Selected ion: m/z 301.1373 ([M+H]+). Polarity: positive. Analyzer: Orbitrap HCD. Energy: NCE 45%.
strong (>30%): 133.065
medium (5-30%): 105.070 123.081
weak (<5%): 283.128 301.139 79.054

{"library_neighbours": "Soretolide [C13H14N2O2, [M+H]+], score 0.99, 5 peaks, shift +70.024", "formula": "C17H20N2OS", "neutral_losses": "H2O (water) to 283.128", "smiles": "Cc1cc(C)cc(C(=O)Nc2nc3c(s2)CC(C)CC3)c1"}
